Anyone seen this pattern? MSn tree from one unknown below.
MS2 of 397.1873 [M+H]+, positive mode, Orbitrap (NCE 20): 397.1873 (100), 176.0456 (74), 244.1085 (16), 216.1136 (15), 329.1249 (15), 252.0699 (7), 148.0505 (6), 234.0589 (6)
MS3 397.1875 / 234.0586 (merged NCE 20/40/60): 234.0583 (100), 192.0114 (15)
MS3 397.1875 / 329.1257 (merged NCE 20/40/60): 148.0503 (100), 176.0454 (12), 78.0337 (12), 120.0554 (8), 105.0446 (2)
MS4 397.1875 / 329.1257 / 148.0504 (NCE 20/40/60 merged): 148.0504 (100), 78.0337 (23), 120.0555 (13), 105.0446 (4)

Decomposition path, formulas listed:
C21H25N4O4+, minus C5H8 gives C16H17N4O4+, minus C9H11NO3 gives C7H6N3O+
- Which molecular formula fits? C21H24N4O4
- Proposed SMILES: COc1ccc(OC)c(NC(=O)Cn2c(=O)n(C3CCCC3)c3ncccc32)c1
- Compound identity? 2-{3-CYCLOPENTYL-2-OXO-1H,2H,3H-IMIDAZO[4,5-B]PYRIDIN-1-YL}-N-(2,5-DIMETHOXYPHENYL)ACETAMIDE
